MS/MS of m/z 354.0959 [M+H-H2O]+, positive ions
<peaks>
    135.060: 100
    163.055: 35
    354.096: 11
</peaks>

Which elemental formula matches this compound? C20H18FNO3S. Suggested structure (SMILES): O=C(NCC(O)c1ccc(-c2ccco2)s1)C1(c2ccc(F)cc2)CC1. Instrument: Orbitrap ID-X. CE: 20% (normalized).
